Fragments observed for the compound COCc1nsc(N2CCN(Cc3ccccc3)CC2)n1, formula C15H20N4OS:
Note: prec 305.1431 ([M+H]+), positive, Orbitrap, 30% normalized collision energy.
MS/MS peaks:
30-100%: 91.0537 273.1170
5-30%: 83.0599 109.0392 109.0630 110.0596 134.0958 142.0430 181.0540 192.1129 233.0978 305.1428
0-5%: 123.0258 140.0273 146.0958 173.1070 174.1148 213.0805 223.0873
